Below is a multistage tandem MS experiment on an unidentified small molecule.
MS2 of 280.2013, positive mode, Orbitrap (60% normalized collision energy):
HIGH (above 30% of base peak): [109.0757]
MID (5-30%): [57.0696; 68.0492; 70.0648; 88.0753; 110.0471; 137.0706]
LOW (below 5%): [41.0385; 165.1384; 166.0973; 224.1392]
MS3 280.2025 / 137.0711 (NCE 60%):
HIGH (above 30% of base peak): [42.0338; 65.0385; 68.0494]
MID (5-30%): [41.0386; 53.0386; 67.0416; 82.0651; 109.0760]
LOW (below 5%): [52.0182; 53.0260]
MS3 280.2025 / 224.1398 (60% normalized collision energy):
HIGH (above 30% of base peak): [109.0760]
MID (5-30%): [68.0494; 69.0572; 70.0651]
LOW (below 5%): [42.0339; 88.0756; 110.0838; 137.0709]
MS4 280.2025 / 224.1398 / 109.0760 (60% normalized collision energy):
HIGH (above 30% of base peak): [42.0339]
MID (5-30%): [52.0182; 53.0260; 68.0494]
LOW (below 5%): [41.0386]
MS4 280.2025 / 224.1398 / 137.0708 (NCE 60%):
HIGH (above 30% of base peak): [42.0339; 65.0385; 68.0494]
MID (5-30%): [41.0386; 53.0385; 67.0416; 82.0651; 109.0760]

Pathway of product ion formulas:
C15H26N3O2+, minus C8H17NO gives C7H9N2O+
C15H26N3O2+, minus C4H8 gives C11H18N3O2+, minus C5H9NO2 gives C6H9N2+
C15H26N3O2+, minus C4H8 gives C11H18N3O2+, minus C4H9NO gives C7H9N2O+
The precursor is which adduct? [M+H]+. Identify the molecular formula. C15H25N3O2. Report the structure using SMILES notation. N1(C(=O)Cc2c(C)nn(CC(C)C)c2C)CC(C)(O)C1.
